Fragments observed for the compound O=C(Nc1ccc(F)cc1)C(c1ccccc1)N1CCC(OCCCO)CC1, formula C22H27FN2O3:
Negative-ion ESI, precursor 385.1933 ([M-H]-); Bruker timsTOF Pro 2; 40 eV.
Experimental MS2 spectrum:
* (75.0453 52) <C3H7O2->
* (75.0486 9)
* (110.0413 83) <C6H5FN->
* (116.0504 4) <C8H6N->
* (118.0648 4) <C8H8N->
* (118.0690 4)
* (136.0209 3) <C7H3FNO->
* (190.1253 100)
* (226.0665 16)
* (385.1974 9)
